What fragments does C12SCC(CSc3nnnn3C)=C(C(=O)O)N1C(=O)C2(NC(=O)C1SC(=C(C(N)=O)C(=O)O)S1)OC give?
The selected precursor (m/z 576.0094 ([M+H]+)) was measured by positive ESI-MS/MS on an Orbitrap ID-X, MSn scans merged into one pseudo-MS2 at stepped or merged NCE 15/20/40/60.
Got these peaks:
strong (over 30%)	215.0484 102.9668
medium (5 to 30%)	431.9993 217.9576 198.0217 197.0377 189.9625 184.0061 171.0585 138.0786 122.0472 110.0058 68.0493 58.9949 58.0286 44.9793
